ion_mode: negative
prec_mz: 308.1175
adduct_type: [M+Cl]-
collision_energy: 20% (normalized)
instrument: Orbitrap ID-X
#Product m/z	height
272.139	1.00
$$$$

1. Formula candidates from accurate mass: C7H21ClFN7O (+0.3 ppm), C15H19N3O2 (+1.4 ppm), C10H20ClN7 (+4.5 ppm); 8 CHNOPSFCl formulas within 5 ppm
2. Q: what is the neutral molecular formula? C15H19N3O2
3. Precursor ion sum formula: C15H19ClN3O2-
4. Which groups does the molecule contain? benzene ring; pyrimidine
5. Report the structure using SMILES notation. CC(Nc1cc(=O)n(C(C)C)c(=O)[nH]1)c1ccccc1
6. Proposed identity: Mavacamten
